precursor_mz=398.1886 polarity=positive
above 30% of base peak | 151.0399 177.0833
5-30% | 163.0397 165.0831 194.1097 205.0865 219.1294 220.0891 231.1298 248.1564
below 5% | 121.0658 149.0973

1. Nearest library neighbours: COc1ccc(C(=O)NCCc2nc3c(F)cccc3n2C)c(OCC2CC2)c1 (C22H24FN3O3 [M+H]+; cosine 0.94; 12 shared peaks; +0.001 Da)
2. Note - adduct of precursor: [M+H]+
3. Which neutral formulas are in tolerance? C22H24FN3O3 (+2.9 ppm), C15H21F2N9O2 (+6.8 ppm), C12H28FN9OS2 (-7.3 ppm), C18H20FN9O (+9.7 ppm); 82 CHNOPSFCl formulas within 10 ppm
4. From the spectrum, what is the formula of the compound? C22H24FN3O3
5. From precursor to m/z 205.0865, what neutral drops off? C10H12FN3
6. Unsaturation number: 12
7. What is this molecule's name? 2-(cyclopropylmethoxy)-N-[2-(6-fluoro-1-methyl-1H-1,3-benzodiazol-2-yl)ethyl]-4-methoxybenzamide
8. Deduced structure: COc1ccc(C(=O)NCCc2nc3ccc(F)cc3n2C)c(OCC2CC2)c1
9. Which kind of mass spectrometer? Bruker timsTOF Pro 2
10. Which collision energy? 40 eV
11. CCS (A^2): 200.6
